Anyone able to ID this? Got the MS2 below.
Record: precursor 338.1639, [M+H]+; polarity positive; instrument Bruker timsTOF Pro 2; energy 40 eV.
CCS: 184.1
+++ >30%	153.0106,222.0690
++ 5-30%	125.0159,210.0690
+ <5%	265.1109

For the [M+H]+ case the neutral comes to 338.1639 - 1.0073 = 337.1566 Da.
Accurate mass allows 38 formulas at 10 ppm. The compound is C17H24ClN3O2 (+2.7 ppm, 7 rings plus double bonds).
How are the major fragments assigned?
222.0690 C12H13ClNO+, loss of C5H12N2O
210.0690 C11H13ClNO+, loss of C6H12N2O
153.0106 C8H6ClO+, loss of C9H19N3O
125.0159 C7H6Cl+, loss of C10H19N3O2; chlorobenzyl
Conclusion: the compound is Cc1ccc(C(=O)N2CCCN(CC(=O)N(C)C)CC2)cc1Cl, formula C17H24ClN3O2.
